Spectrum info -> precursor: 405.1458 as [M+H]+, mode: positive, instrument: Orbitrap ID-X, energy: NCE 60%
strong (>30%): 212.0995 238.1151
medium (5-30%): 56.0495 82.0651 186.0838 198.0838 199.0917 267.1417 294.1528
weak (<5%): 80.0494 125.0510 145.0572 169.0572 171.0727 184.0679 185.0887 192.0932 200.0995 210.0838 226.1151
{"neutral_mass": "404.1384", "candidate_formulas": "C16H17F5N6O (+0.3 ppm), C16H25F4O5P (+2.4 ppm), C16H30Cl2O7 (+4.1 ppm), C18H26F2N2O2S2 (-4.6 ppm); 81 CHNOPSFCl formulas within 5 ppm", "formula": "C16H17F5N6O", "smiles": "FC(F)c1cc(N2CCN(Cc3nnc(C(F)(F)F)o3)CC2)nc(C2CC2)n1"}
